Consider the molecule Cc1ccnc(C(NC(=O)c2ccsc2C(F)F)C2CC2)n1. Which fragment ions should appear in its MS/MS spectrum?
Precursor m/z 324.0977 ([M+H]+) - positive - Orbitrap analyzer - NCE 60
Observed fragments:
INTENSE, above 30% of base peak: m/z 132.0681 [C8H8N2+]; 147.0917 [C9H11N2+]
MODERATE, 5-30%: m/z 131.0603 [C8H7N2+]; 132.9917 [C5H3F2S+]; 145.0760 [C9H9N2+]; 160.9868 [C6H3F2OS+]
FAINT, below 5%: m/z 120.0806; 146.0839 [C9H10N2+]
